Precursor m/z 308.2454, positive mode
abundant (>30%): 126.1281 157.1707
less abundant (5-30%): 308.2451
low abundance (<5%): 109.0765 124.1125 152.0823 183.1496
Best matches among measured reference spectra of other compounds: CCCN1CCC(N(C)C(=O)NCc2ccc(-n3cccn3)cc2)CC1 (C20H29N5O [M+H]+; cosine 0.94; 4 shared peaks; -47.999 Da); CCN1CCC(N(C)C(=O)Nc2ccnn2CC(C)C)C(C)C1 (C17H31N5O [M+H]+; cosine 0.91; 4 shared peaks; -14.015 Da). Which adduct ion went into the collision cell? [M+H]+. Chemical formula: C16H29N5O. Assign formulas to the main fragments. 157.1707 C9H21N2+, 126.1281 C8H16N+, 109.0765 C6H9N2+. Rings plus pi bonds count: 5. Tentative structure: CCCN1CCC(N(C)C(=O)NCc2ccn(CC)n2)CC1. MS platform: Bruker timsTOF Pro 2. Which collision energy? 20 eV. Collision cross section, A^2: 178.9.
